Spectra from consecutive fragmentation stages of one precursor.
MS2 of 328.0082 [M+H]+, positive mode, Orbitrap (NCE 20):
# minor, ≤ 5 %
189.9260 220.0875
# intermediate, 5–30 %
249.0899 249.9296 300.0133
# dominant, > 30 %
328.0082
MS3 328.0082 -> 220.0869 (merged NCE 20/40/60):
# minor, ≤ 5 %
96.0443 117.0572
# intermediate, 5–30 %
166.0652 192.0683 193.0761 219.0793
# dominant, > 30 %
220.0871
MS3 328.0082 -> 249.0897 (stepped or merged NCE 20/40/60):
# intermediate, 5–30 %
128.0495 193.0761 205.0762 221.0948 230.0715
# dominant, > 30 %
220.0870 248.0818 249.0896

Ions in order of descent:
C15H11BrN3O+ -(CHBrO)-> C14H10N3+
C15H11BrN3O+ -(Br)-> C15H11N3O+
FORMULA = C15H10BrN3O
NAME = 1-Azakenpaullone
SMILES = O=C1Cc2c([nH]c3ccc(Br)cc23)-c2ncccc2N1
